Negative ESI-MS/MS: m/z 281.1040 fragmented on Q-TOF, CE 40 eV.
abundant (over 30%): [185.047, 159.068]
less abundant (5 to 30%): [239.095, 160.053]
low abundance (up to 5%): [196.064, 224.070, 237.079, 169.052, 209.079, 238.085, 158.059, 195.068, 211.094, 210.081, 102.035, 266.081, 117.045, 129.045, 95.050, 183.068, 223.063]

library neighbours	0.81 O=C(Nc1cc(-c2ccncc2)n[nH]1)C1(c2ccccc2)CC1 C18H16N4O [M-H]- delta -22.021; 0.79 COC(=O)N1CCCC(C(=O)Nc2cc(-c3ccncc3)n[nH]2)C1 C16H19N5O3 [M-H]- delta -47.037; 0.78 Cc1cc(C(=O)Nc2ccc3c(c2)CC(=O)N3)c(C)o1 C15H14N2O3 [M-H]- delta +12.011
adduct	[M-H]-
formula	C15H14N4O2
precursor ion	C15H13N4O2-
fragments	239.095 C13H11N4O-; 237.079 C13H9N4O-; 185.047 C9H5N4O-; 160.053 C8H6N3O-; 159.068 C8H7N4-
smiles	Cc1cc(C(=O)Nc2cc(-c3cccnc3)n[nH]2)c(C)o1
name	2,5-dimethyl-N-[3-(pyridin-3-yl)-1H-pyrazol-5-yl]furan-3-carboxamide
